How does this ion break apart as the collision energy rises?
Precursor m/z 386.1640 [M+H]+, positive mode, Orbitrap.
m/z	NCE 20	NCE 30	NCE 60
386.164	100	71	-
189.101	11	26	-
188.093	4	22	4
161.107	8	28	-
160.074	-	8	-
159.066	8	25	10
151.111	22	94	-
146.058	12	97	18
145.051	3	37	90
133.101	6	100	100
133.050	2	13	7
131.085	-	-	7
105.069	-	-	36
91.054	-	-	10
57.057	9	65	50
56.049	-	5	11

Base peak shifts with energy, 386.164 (C19H24N5O2S+) first, then 133.101 (C10H13+) at the top of the ramp.
FORMULA: C19H23N5O2S
SMILES: Cc1cc(C)c(C)c(S(=O)(=O)N(C)C2CN(c3nccnc3C#N)C2)c1C
